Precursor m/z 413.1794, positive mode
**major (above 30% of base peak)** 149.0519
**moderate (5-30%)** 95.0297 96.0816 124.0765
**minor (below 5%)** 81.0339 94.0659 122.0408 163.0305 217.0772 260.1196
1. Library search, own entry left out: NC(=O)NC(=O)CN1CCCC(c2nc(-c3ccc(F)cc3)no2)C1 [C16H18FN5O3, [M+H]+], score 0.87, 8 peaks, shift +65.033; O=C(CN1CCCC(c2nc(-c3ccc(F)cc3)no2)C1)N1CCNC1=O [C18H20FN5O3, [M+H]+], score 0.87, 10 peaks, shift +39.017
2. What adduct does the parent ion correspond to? [M+H]+
3. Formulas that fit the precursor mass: C22H22F2N4O2 (+2.5 ppm), C13H28ClF3N4O5 (+5.1 ppm), C14H29ClF4N4OS (+8.4 ppm); 137 CHNOPSFCl formulas within 10 ppm
4. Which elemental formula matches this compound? C22H22F2N4O2
5. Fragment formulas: 217.0772 C12H10FN2O+, 163.0305 C8H4FN2O+, 96.0816 C6H10N+, 81.0339 C5H5O+
6. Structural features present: amide, tertiary amine, benzene ring, piperidine, aryl fluoride
7. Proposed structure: O=C(CCN1CCCC(c2nc(-c3ccc(F)cc3)no2)C1)Nc1cccc(F)c1
8. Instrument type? Bruker timsTOF Pro 2
9. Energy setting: 60 eV
10. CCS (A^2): 193.7
